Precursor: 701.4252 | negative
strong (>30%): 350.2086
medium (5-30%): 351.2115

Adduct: [2M-H]-
Neutral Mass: 351.2158
Formula: C18H29N3O4
Instrument: Bruker timsTOF Pro 2
Collision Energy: 20 eV
Ccs: 269.3
